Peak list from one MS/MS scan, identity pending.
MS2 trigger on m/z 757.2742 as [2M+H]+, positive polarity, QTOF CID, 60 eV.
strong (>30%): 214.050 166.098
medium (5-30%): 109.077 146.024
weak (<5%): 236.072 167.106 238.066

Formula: C20H18N4O4
Smiles: CNC(=O)Nc1ccc(NC(=O)c2ccccc2NC(=O)c2ccco2)cc1
